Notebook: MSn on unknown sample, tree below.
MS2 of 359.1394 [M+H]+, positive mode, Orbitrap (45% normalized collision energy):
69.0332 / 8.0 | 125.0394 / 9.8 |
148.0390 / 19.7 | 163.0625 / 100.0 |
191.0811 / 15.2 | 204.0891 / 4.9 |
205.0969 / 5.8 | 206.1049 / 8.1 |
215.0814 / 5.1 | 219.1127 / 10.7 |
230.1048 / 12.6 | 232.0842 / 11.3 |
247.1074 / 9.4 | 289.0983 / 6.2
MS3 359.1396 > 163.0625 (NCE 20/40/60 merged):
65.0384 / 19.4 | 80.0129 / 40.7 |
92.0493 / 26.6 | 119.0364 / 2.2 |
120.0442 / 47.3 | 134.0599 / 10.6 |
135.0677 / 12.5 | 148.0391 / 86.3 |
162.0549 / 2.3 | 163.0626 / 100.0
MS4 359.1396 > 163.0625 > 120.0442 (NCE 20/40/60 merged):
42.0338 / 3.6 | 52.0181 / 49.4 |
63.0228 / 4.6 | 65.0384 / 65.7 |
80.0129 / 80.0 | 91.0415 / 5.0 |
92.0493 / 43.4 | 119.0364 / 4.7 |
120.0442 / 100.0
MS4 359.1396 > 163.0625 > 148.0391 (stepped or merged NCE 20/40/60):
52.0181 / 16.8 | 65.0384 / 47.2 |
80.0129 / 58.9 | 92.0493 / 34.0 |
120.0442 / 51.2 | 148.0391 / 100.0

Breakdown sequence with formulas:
C19H20FN2O4+ -(C10H11FNO2)-> C9H9NO2+ -(C2H3O)-> C7H6NO+
C19H20FN2O4+ -(C10H11FNO2)-> C9H9NO2+ -(CH3)-> C8H6NO2+
Proposed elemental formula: C19H19FN2O4
Molecular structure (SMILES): c1cc(OC)c(N2CCCC2=O)cc1NC(=O)COc1ccccc1F
